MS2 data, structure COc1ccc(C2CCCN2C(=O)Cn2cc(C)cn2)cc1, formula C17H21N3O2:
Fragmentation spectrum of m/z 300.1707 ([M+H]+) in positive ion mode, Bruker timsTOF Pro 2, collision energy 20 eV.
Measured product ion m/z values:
over 30%:
300.171 [C17H22N3O2+],192.114 [C10H14N3O+],161.097 [C11H13O+]
5 to 30%:
282.161 [C17H20N3O+],164.119 [C9H14N3+],152.082 [C7H10N3O+],140.082 [C6H10N3O+],95.061 [C5H7N2+]
up to 5%:
123.057 [C6H7N2O+],121.066 [C8H9O+],70.066 [C4H8N+]
CCS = 170.2
